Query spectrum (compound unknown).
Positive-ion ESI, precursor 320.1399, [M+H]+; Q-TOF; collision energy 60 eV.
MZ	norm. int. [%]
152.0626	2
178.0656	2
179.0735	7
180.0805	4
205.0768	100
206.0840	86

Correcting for [M+H]+, the parent compound comes out at 320.1399 - 1.0073 = 319.1326 Da.
43 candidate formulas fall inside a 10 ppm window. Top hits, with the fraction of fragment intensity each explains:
C19H17N3O2 +1.7 ppm, 100%
C11H21N5O4S +3.8 ppm, 99%
C12H14FN9O +6.5 ppm, 100%
Parsimony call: C19H17N3O2 (+1.7 ppm, RDBE 13) beats C12H14FN9O, which covers the fragments equally but needs more heteroatom kinds.
Here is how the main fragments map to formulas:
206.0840 C14H10N2+, loss of C5H8NO2
205.0768 C14H9N2+, loss of C5H9NO2
In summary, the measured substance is COC1CN(C(=O)c2cc(-c3cccnc3)nc3ccccc23)C1, of composition C19H17N3O2.
